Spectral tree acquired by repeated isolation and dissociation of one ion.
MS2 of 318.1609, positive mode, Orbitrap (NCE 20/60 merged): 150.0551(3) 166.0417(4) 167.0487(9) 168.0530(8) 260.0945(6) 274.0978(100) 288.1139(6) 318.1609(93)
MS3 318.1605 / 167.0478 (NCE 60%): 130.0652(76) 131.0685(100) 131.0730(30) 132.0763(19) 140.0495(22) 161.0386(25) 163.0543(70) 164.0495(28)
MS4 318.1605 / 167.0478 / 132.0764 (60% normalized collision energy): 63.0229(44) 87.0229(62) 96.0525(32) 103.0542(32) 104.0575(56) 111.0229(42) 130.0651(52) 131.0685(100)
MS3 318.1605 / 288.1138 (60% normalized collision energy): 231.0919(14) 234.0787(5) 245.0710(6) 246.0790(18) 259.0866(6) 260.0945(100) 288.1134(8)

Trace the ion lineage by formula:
C20H20N3O+, minus C2H6 gives C18H14N3O+
Q: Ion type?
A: [M]+
Q: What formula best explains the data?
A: C20H20N3O+
Q: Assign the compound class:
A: Phenoxazines
Q: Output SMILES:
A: CC[N+](CC)=c1ccc2nc3c(cc(N)c4ccccc43)oc-2c1
Q: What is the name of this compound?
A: nile blue(1+)
